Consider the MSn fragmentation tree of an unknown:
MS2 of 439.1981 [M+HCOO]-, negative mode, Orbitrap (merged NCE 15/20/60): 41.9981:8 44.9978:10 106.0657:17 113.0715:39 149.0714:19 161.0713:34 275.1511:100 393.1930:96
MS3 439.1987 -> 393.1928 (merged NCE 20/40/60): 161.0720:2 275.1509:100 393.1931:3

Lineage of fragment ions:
C23H27N4O5- -(CH2O2)-> C22H25N4O3-
Q: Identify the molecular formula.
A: C22H26N4O3
Q: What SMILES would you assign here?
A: N(CCC(=O)NCc1cccnc1)C(=O)C1CCCN1C(=O)Cc1ccccc1
